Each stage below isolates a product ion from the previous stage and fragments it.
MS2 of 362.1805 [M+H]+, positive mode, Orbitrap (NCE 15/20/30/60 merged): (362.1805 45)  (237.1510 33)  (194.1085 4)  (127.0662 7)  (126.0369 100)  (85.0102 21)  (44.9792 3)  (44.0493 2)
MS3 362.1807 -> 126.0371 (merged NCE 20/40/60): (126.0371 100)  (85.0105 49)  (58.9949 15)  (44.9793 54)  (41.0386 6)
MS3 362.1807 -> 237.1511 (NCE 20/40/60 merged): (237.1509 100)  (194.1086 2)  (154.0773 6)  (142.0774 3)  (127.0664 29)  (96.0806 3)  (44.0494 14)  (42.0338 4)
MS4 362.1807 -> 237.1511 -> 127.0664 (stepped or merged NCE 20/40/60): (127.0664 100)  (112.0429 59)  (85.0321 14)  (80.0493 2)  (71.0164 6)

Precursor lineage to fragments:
C18H25FN5S+ -(C12H17FN4)-> C6H8NS+
C18H25FN5S+ -(C6H7NS)-> C12H18FN4+ -(C6H10N2)-> C6H8FN2+
Chemical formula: C18H24FN5S
Any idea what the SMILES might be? CCc1ncnc(N2CC3CN(Cc4sc(C)nc4C)CC3C2)c1F
